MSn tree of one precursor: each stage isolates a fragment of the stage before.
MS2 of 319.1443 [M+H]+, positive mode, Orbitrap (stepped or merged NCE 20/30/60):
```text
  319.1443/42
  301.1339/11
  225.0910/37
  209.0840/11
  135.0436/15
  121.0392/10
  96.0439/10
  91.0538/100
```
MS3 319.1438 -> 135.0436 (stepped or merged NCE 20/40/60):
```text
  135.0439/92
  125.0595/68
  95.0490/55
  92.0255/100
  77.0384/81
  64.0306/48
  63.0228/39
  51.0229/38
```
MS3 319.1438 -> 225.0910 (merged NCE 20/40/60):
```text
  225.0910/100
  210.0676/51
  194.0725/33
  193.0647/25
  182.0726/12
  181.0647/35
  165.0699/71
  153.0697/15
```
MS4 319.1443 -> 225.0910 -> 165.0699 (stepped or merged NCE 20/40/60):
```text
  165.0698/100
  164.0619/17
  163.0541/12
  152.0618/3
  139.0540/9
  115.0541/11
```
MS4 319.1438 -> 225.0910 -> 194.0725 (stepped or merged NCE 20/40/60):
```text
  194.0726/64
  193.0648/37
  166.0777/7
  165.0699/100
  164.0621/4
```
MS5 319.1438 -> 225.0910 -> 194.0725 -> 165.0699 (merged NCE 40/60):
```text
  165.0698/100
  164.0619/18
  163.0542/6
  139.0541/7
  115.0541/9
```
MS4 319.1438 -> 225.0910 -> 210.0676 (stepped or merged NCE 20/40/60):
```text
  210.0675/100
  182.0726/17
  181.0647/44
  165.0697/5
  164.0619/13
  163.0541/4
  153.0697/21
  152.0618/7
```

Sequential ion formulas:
C20H19N2O2+ -(C12H12N2)-> C8H7O2+
C20H19N2O2+ -(C5H6N2)-> C15H13O2+ -(C2H4O2)-> C13H9+
C20H19N2O2+ -(C5H6N2)-> C15H13O2+ -(CH3O)-> C14H10O+ -(CHO)-> C13H9+
C20H19N2O2+ -(C5H6N2)-> C15H13O2+ -(CH3)-> C14H10O2+
Q: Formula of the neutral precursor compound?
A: C20H18N2O2
Q: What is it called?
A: N-benzyl-3-methoxy-N-(2-pyridinyl)benzamide
Q: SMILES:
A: COc1cccc(C(=O)N(Cc2ccccc2)c2ccccn2)c1
